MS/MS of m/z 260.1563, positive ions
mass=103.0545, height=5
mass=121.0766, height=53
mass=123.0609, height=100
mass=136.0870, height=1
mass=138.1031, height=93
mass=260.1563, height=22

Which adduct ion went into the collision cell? [M+H]+. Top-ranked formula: C15H18FN3. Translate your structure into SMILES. CC(NC1CCc2[nH]ncc2C1)c1cccc(F)c1. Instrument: Bruker timsTOF Pro 2. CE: 20 eV. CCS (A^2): 161.5.
